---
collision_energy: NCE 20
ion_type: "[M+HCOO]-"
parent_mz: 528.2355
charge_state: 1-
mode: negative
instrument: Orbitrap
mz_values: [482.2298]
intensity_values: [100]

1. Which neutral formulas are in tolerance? C26H33N3O6 (+0.7 ppm), C27H37N3OS2 (-1.1 ppm), C19H36ClF2N7OS (+3.0 ppm); 85 CHNOPSFCl formulas within 5 ppm
2. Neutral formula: C26H33N3O6
3. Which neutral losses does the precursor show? CH2O2 (formic acid from the adduct) to 482.2298
4. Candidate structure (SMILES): CCOC(=O)c1c(C)[nH]c(C(=O)N2CCC(C(C)C(=O)NCc3ccc4c(c3)OCO4)CC2)c1C
